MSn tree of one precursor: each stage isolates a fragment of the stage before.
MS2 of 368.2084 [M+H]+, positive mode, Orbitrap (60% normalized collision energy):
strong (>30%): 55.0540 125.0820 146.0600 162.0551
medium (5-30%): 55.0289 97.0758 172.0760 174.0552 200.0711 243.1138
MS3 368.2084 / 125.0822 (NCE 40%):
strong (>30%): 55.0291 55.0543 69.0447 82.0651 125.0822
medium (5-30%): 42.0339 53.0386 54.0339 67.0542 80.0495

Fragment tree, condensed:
C20H26N5O2+, minus C15H17NO2 gives C5H9N4+
FORMULA	C20H25N5O2
CLASS	Quinolones and derivatives
SMILES	c12ccc(=O)[nH]c1ccc(OCCCCc1nnnn1C1CCCCC1)c2
NAME	3,4-Dehydro Cilostazol
